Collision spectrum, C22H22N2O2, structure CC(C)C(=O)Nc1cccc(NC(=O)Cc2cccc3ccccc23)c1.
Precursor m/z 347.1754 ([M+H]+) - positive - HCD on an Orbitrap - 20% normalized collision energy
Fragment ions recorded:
strong (>30%): 179.118 347.175
medium (5-30%): 141.070 277.134 329.165
weak (<5%): 109.076
